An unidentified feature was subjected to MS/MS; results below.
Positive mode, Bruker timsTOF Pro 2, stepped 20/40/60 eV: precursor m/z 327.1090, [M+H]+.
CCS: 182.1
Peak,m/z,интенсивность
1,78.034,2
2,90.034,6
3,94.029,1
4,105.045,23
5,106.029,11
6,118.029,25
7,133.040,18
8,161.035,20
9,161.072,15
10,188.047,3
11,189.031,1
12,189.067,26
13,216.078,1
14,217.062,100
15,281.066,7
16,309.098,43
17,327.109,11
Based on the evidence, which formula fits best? C16H14N4O4. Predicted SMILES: c1cc2c(=O)n(CC)c(=O)[nH]c2cc1C(=O)Nc1cccnc1O. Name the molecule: 3-ethyl-N-(2-hydroxypyridin-3-yl)-2,4-dioxo-1,2,3,4-tetrahydroquinazoline-7-carboxamide.
